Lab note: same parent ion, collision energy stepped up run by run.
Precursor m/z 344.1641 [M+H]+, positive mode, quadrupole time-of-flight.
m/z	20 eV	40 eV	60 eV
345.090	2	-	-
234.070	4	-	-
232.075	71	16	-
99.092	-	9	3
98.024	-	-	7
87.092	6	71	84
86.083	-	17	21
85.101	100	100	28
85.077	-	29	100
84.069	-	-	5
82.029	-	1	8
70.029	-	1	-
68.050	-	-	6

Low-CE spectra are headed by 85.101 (C6H13+); high-CE spectra are headed by 85.077 (C4H9N2+).
FRAGMENTS: 232.075 C8H14N3O3S+; 87.092 C4H11N2+; 85.101 C6H13+; 85.077 C4H9N2+
FORMULA: C15H25N3O4S
SMILES: CC(C)C(C)(C)C(=O)N1CCN(S(=O)(=O)Cc2ccon2)CC1
